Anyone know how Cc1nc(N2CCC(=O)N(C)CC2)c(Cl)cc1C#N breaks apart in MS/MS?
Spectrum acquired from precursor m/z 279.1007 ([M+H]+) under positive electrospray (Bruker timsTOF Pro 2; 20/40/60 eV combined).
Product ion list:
261.091 999 C13H14ClN4+
112.077 893 C6H10NO+
194.049 568 C9H9ClN3+
225.114 265 C13H13N4+
279.101 245 C13H16ClN4O+
123.996 92 C6H3ClN+
248.059 92 C12H11ClN3O+
237.091 86 C11H14ClN4+
167.038 77 C8H8ClN2+
208.065 76 C10H11ClN3+
151.006 65 C7H4ClN2+
158.072 53 C9H8N3+
192.033 44 C9H7ClN3+
209.083 43 C12H9N4+
184.087 42 C11H10N3+
168.033 39 C7H7ClN3+
115.030 26 C7H3N2+
CCS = 159.4
